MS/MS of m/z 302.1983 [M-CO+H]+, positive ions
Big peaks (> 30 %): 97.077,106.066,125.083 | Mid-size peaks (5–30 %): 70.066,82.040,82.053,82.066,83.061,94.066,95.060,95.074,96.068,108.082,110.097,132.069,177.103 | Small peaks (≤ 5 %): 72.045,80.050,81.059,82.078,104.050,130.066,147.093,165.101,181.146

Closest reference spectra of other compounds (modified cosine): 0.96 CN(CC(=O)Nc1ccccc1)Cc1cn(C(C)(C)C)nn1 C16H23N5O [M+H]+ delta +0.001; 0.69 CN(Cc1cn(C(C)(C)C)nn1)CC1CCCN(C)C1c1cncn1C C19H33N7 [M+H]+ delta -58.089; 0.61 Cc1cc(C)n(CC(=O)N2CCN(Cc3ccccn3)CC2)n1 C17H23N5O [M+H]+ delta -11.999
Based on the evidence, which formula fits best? C17H23N5O2
Structure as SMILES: c1cnccc1-n1cc(NC(=O)N2CCC(OC)C(C)(C)C2)cn1
Name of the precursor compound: 4-methoxy-3,3-dimethyl-N-[1-(pyridin-4-yl)-1H-pyrazol-4-yl]piperidine-1-carboxamide
Which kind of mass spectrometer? Bruker timsTOF Pro 2
CE: 40 eV
Collision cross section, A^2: 179.2
